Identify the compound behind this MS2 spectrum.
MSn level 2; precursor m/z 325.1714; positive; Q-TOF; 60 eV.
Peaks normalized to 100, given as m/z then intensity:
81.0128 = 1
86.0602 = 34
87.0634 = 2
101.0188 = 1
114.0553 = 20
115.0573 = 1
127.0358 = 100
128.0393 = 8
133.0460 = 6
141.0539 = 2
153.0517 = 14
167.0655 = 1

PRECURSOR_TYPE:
[M+H]+
What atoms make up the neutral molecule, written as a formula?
C17H22F2N2O2
Annotated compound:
N-{[1-(2,6-difluorophenyl)cyclopentyl]methyl}-2-(N-methylacetamido)acetamide
Structure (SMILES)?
CC(=O)N(C)CC(=O)NCC1(c2c(F)cccc2F)CCCC1
